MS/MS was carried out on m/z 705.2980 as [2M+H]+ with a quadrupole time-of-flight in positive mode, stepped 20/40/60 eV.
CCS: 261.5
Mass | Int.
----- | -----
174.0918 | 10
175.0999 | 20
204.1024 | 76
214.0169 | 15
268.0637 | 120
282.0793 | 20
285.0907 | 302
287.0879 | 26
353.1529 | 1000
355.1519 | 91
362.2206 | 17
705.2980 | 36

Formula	C17H24N2O4S
Fragments	353.1529 C17H25N2O4S+, 285.0907 C12H17N2O4S+, 268.0637 C12H14NO4S+, 204.1024 C12H14NO2+
Groups	amide, methoxy, sulfonamide, benzene ring, pyrrolidine
Smiles	COc1ccc(C(=O)N2CCCC2)cc1S(=O)(=O)NC1CCCC1
